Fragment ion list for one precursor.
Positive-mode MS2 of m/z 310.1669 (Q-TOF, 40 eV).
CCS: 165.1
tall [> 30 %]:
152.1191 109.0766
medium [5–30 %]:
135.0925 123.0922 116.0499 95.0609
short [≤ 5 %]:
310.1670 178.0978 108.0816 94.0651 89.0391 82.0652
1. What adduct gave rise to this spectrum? [M+H]+
2. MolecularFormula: C17H19N5O
3. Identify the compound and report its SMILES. Cn1ncc2c1CCCN(C(=O)NCc1ccc(C#N)cc1)C2
4. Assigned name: N-[(4-cyanophenyl)methyl]-1-methyl-1H,4H,5H,6H,7H,8H-pyrazolo[4,3-c]azepine-5-carboxamide
